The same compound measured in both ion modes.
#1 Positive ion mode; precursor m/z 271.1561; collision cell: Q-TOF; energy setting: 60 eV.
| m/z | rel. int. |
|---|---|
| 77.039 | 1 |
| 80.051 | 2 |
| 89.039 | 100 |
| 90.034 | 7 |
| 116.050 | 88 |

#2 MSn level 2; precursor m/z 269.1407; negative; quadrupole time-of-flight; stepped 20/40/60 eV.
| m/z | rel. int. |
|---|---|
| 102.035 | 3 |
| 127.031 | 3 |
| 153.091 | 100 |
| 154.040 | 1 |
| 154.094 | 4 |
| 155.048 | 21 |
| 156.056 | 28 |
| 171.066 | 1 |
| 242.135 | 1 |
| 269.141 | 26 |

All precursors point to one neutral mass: 270.1488 from 271.1561 as [M+H]+, 270.1480 from 269.1407 as [M-H]-.
Q: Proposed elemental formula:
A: C15H18N4O
Q: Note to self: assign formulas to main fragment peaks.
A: from the [M-H]- precursor, 156.056 C9H6N3-, 153.091 C7H11N3O-, 102.035 C7H4N-
Q: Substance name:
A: 4-({[5-(3-methylbutyl)-1,3,4-oxadiazol-2-yl]amino}methyl)benzonitrile
Q: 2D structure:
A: CC(C)CCc1nnc(NCc2ccc(C#N)cc2)o1
